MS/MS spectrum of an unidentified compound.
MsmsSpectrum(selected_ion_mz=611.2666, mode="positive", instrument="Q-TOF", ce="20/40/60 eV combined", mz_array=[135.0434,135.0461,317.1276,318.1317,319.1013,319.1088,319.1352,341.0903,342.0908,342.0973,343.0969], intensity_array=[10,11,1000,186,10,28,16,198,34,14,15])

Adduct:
[2M+Na]+
MolecularFormula:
C15H19FN2O3
What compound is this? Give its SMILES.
COC(=O)Nc1cc(NC(=O)C2CCCCC2)ccc1F
